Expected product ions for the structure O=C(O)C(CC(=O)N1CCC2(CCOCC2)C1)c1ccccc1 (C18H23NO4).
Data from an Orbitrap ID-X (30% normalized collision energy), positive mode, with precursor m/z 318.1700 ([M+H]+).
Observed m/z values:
**w [0-5%]** 79.0542 [C6H7+] 95.0856 [C7H11+] 107.0492 [C7H7O+] 131.0493 [C9H7O+] 140.1071 [C8H14NO+] 176.0708 [C10H10NO2+]
**m [5-30%]** 107.0856 [C8H11+] 138.0915 [C8H12NO+] 142.1228 [C8H16NO+] 150.0915 [C9H12NO+]
**s [30-100%]** 168.1021 [C9H14NO2+] 300.1599 [C18H22NO3+]
